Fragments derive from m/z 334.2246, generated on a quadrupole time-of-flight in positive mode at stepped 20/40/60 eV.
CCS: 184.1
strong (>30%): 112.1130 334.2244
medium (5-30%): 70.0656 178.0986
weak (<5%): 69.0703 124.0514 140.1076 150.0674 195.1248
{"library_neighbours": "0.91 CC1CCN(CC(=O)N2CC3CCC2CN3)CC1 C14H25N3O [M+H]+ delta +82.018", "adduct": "[M+H]+", "candidate_formulas": "C15H32N3O3P (-2.4 ppm), C17H27N5O2 (+2.5 ppm), C12H28ClN9 (+5.1 ppm), C12H27F4N5O (+6.5 ppm), C16H31NO6 (+6.6 ppm); 13 CHNOPSFCl formulas within 10 ppm", "formula": "C17H27N5O2", "precursor_ion": "C17H28N5O2+", "groups": "amide; tertiary amine; piperidine", "smiles": "CC1CCN(CC(=O)NC2CCCN(c3ncc[nH]c3=O)C2)CC1", "name": "2-(4-methylpiperidin-1-yl)-N-[1-(3-oxo-3,4-dihydropyrazin-2-yl)piperidin-3-yl]acetamide"}
